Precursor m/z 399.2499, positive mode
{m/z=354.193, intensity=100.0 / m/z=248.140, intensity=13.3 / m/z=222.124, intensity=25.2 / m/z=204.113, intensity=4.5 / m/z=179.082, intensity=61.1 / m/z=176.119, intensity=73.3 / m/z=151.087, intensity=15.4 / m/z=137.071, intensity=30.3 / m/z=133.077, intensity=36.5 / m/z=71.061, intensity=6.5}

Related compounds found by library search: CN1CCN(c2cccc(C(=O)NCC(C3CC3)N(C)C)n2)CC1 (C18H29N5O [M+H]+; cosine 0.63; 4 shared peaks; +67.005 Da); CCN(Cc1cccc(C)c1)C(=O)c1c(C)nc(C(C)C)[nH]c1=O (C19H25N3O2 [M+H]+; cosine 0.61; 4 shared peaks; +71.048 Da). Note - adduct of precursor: [M+H]+. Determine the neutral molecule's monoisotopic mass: 398.2430. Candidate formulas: C18H34ClF3N4 (+0.5 ppm), C21H30N6O2 (-1.0 ppm), C19H37F2O4P (+7.2 ppm); 52 CHNOPSFCl formulas within 10 ppm. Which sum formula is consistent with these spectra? C21H30N6O2. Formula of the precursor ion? C21H31N6O2+. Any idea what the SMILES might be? Cc1nc(C)c(CCC(=O)N2CCN(c3ccc(CN(C)C)cn3)CC2)c(=O)[nH]1. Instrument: Bruker timsTOF Pro 2. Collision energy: 40 eV. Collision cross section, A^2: 188.0.
